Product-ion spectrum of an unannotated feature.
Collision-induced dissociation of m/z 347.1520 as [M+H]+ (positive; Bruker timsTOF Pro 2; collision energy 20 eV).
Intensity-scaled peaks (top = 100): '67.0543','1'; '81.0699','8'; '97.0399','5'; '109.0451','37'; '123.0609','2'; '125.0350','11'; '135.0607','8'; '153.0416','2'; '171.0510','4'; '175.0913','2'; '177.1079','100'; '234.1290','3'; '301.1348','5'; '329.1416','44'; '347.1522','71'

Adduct [M+H]+ -> M = 347.1520 - 1.0073 = 346.1447 Da
For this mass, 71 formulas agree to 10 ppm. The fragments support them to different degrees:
C14H20F2N4O4 -1.6 ppm, 75%
C17H19FN4O3 +1.7 ppm, 97%
C17H27FO2S2 +3.1 ppm, 88%
C12H20ClFN8O +4.2 ppm, 79%
C11H20FN8O2P +4.7 ppm, 77%
Annotation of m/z 234.1290 as C14H17FNO+ requires C17H19FN4O3; C17H27FO2S2 cannot supply it.
best_formula=C17H19FN4O3 ppm_error=+1.7 rdbe=10
Explaining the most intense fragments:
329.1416 C17H18FN4O2+, loss of water (H2O)
177.1079 C12H14F+, loss of C5H6N4O3
171.0510 C5H7N4O3+, loss of C12H13F
135.0607 C9H8F+, loss of C8H12N4O3
109.0451 C7H6F+, loss of C10H14N4O3; fluorobenzyl
81.0699 C6H9+, loss of C11H11FN4O3
The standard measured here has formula C17H19FN4O3 and structure c1c(C(=O)O)nnn1CC(=O)NC(c1ccccc1F)C1CCCC1.
